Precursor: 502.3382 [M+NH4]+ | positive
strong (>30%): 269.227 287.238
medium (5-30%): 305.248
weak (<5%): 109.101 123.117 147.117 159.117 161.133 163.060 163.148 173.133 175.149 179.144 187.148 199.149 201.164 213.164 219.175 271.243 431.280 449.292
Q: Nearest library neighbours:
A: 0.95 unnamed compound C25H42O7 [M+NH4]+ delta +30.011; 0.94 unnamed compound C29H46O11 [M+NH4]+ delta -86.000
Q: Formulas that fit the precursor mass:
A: C22H41ClN8O2 (+0.6 ppm), C21H41N8O3P (+0.9 ppm), C26H44O8 (+1.6 ppm), C20H45FN6O2S2 (+3.0 ppm), C28H36N8 (-4.0 ppm); 51 CHNOPSFCl formulas within 5 ppm
Q: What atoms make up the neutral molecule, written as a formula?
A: C26H44O8
Q: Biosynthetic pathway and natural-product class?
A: Terpenoids; Diterpenoids; Labdane diterpenoids
Q: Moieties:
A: alcohol, glycoside
Q: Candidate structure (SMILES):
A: C=C1C(OC2OC(CO)C(O)C(O)C2O)CC2C(C)(C)C(O)CCC2(C)C1CCC(C)=CCO
Q: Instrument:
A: Orbitrap ID-X
Q: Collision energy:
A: NCE 20
